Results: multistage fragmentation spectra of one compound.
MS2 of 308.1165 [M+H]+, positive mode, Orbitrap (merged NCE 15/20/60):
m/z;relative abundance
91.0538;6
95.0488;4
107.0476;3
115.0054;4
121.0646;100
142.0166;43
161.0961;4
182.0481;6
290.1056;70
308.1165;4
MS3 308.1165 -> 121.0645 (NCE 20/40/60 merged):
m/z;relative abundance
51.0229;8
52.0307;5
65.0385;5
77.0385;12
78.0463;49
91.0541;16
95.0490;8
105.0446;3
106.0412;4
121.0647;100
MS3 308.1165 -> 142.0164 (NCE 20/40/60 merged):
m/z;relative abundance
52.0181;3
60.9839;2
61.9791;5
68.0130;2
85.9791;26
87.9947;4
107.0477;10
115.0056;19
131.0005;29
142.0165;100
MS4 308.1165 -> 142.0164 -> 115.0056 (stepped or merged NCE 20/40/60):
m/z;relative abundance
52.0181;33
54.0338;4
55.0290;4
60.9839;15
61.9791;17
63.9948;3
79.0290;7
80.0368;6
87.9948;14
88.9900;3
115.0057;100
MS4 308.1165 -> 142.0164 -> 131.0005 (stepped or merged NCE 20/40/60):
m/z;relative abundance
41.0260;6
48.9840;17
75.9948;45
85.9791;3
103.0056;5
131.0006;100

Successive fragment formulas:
C15H19ClN3O2+ -(C7H10ClN3O)-> C8H9O+
C15H19ClN3O2+ -(C10H14O2)-> C5H5ClN3+ -(CHN)-> C4H4ClN2+
Question: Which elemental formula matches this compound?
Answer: C15H18ClN3O2
Question: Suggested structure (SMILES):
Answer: COc1ccc(CC(C)(O)CNc2ncc(Cl)cn2)cc1
